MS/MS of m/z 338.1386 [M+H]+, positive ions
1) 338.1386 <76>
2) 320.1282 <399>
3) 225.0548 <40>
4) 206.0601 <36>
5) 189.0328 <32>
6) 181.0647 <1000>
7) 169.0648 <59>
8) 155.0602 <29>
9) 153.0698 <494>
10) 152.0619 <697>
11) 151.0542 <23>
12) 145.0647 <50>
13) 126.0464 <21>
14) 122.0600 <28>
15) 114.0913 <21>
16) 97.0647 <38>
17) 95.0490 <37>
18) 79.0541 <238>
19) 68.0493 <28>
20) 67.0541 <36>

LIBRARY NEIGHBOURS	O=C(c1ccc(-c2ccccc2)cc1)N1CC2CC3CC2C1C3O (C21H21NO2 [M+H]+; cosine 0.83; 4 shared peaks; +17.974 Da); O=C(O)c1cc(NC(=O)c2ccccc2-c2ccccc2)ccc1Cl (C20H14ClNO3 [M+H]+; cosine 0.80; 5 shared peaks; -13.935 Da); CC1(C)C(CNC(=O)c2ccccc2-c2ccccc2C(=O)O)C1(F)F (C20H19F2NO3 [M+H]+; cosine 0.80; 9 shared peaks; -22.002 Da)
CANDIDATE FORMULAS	C20H19NO4 (-0.3 ppm), C13H19N7O2S (-2.3 ppm), C9H22ClF2N5O4 (-4.5 ppm); 31 CHNOPSFCl formulas within 5 ppm
FORMULA	C20H19NO4
NEUTRAL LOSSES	H2O (water) to 320.1282
SMILES	c1ccc(-c2ccccc2C(=O)NC2CC3CCC2O3)c(C(=O)O)c1
INSTRUMENT	Orbitrap ID-X, MSn scans merged into one pseudo-MS2
COLLISION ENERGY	merged NCE 15/20/30/40/60
